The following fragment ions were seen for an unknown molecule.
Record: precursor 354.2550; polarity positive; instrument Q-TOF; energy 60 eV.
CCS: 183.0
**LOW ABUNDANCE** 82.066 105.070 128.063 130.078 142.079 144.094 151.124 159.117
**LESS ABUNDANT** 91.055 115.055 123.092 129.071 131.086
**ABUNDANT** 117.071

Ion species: [M+H]+
Which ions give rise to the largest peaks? 123.092 C7H11N2+; 117.071 C9H9+; 115.055 C9H7+
Any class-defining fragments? 91.055 = benzyl/tropylium
Which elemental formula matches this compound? C22H31N3O
Note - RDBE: 9
Top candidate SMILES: Cc1nn(C)c(C)c1CC(C)C(=O)NC1c2ccccc2CCC1(C)C
